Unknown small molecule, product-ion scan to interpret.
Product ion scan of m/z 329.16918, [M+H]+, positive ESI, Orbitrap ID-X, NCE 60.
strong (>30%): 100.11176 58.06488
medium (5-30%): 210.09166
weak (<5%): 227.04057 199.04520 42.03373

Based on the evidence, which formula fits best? C19H24N2OS. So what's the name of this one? Levomepromazine. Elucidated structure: COc1ccc2c(c1)N(CC(C)CN(C)C)c1ccccc1S2.
